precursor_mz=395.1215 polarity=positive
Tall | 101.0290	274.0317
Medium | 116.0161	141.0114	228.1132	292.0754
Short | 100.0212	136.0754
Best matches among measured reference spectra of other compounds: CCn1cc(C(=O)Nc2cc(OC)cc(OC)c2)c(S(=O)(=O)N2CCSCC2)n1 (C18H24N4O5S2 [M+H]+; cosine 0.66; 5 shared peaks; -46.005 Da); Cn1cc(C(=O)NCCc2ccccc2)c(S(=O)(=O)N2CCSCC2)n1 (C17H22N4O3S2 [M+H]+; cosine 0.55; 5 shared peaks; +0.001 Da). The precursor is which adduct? [M+H]+. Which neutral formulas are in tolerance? C17H22N4O3S2 (+2.3 ppm), C19H21Cl2FN4 (+3.8 ppm), C14H26ClF3N2OS2 (+3.8 ppm), C12H23FO13 (+5.0 ppm); 98 CHNOPSFCl formulas within 5 ppm. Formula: C17H22N4O3S2. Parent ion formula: C17H23N4O3S2+. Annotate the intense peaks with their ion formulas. 292.0754 C13H14N3O3S+, 274.0317 C9H12N3O3S2+, 228.1132 C13H14N3O+, 136.0754 C8H10NO+, 116.0161 C4H6NOS+, 101.0290 C4H7NS+, 100.0212 C4H6NS+. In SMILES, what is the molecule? C(=O)(Nc1cc(C)cc(C)c1)c1cn(C)nc1S(=O)(=O)N1CCSCC1. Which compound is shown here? N-(3,5-DIMETHYLPHENYL)-1-METHYL-3-(THIOMORPHOLINE-4-SULFONYL)-1H-PYRAZOLE-4-CARBOXAMIDE. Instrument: Orbitrap ID-X. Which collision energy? NCE 30%.
